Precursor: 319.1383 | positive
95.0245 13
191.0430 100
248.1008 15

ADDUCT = [M+H]+
CANDIDATE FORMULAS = C14H21F2N2O2P (+0.5 ppm), C14H22O8 (-1.4 ppm), C13H17F3N4O2 (+2.1 ppm), C11H14N10O2 (+2.8 ppm), C16H16F2N4O (+5.7 ppm); 46 CHNOPSFCl formulas within 10 ppm
FORMULA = C13H17F3N4O2
FRAGMENTS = 248.1008 C10H13F3N3O+, 191.0430 C7H6F3N2O+, 95.0245 C4H3N2O+
SMILES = CC1C(=O)NCCCN1C(=O)c1cnn(CCC(F)(F)F)c1
INSTRUMENT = Bruker timsTOF Pro 2
COLLISION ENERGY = 40 eV
CCS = 168.3
